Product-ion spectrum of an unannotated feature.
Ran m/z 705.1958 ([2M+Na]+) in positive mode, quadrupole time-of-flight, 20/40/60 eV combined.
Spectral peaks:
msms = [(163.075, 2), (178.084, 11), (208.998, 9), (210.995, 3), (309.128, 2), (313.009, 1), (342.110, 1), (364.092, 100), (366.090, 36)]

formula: C16H20ClNO5
name: 3-[2-(2-chlorophenoxy)-N-(oxan-4-yl)acetamido]propanoic acid
smiles: O=C(O)CCN(C(=O)COc1ccccc1Cl)C1CCOCC1
